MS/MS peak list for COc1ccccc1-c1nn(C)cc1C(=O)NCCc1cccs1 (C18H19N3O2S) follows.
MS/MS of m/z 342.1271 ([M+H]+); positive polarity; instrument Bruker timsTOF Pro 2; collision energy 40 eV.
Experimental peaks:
111.0270 14 C6H7S+
118.0659 3
146.0605 7
159.0919 4 C10H11N2+
160.0759 5
170.0605 3 C11H8NO+
172.0638 3 C10H8N2O+
174.0792 23 C10H10N2O+
187.0874 27 C11H11N2O+
189.1028 16 C11H13N2O+
200.0589 100 C11H8N2O2+
215.0821 81 C12H11N2O2+
